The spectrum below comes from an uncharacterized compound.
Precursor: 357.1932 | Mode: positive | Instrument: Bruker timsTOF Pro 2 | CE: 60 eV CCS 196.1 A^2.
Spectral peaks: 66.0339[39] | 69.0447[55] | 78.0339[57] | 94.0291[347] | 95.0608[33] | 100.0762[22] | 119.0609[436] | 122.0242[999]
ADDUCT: [M+H]+
FORMULA: C19H24N4O3
SMILES: COC1CC(c2ncc[nH]2)N(C(=O)c2ccc(OC3CCCC3)nc2)C1
